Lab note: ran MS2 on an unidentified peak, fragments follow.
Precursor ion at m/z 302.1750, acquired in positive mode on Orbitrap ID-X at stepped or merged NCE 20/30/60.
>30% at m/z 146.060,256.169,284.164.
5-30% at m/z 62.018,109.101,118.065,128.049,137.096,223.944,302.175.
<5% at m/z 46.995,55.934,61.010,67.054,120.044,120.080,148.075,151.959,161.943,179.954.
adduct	[M+H]+
formula	C18H23NO3
name	3-(2,3-dihydro-1H-indol-1-ylcarbonyl)-1,2,2-trimethylcyclopentanecarboxylic acid
smiles	CC1(C(=O)O)CCC(C(=O)N2CCc3ccccc32)C1(C)C
